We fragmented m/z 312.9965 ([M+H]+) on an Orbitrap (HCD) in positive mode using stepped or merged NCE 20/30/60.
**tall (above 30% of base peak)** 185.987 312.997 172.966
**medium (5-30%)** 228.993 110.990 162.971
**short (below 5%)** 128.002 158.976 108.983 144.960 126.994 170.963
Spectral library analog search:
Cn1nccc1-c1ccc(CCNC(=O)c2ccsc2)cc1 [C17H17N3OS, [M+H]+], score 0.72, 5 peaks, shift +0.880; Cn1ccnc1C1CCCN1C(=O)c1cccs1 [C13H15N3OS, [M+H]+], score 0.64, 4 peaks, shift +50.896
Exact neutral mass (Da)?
311.9891
Assigned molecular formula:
C13H10Cl2N2OS
Top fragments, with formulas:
228.993 C9H7Cl2N2O+, 185.987 C8H6Cl2N+, 144.960 C6H3Cl2+, 110.990 C5H3OS+, 108.983 C6H2Cl+
Q: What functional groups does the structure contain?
amide; benzene ring; thiophene; aryl chloride
What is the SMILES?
CC(=NNC(=O)c1cccs1)c1cc(Cl)ccc1Cl
